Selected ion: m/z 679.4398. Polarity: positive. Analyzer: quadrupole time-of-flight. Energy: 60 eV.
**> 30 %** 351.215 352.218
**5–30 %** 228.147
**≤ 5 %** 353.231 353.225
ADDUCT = [2M+Na]+
NEUTRAL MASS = 328.2263
FORMULA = C19H28N4O
PRECURSOR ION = C38H56N8NaO2+
SMILES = CN(Cc1cccnc1)CC1CCN(C(=O)NC2C=CCCC2)C1
NAME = N-(cyclohex-2-en-1-yl)-3-({methyl[(pyridin-3-yl)methyl]amino}methyl)pyrrolidine-1-carboxamide
